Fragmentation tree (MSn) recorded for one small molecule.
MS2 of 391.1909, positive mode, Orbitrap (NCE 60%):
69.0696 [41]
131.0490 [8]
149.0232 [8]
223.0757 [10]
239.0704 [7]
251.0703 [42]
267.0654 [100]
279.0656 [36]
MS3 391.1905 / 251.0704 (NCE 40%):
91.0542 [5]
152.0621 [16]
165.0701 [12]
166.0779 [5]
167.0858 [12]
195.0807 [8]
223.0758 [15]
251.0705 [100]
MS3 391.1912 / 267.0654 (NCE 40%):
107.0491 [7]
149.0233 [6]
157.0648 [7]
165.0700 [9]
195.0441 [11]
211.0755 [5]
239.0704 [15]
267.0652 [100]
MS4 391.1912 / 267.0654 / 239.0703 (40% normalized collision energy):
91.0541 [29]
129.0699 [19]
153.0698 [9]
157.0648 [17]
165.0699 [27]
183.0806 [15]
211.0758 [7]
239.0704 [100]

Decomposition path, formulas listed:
C25H27O4+, minus C9H16O gives C16H11O3+
C25H27O4+, minus C9H16 gives C16H11O4+, minus CO gives C15H11O3+
1. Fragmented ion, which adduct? [M+H]+
2. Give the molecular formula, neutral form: C25H26O4
3. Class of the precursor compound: Phenylpropanoids and polyketides > Isoflavonoids > Isoflav-2-enes
4. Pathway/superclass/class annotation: Shikimates and Phenylpropanoids / Isoflavonoids
5. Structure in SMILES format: CC(C)=CCc1cc(-c2coc3c(CC=C(C)C)c(O)ccc3c2=O)ccc1O
6. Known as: Erysubin f
7. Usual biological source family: Fabaceae
